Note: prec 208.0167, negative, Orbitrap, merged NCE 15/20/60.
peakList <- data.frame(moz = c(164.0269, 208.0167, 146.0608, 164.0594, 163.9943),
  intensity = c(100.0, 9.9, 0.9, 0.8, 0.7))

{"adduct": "[M-H]-", "neutral_mass": "209.0244", "candidate_formulas": "C9H8NO3P (-1.0 ppm), C10H8ClNO2 (-1.8 ppm), C6H6F3N3S (+2.5 ppm), C5H5F2N3O4 (-4.0 ppm); 6 CHNOPSFCl formulas within 5 ppm", "formula": "C10H8ClNO2", "fragments": "164.0269 C9H7ClN-", "class": "Organoheterocyclic compounds > Indoles and derivatives", "smiles": "c1cc(Cl)c2c(CC(=O)O)c[nH]c2c1", "name": "4-Chloroindole-3-acetic acid", "reported_from": "Vicia faba, Pisum sativum, Vicia sativa and 1 more"}
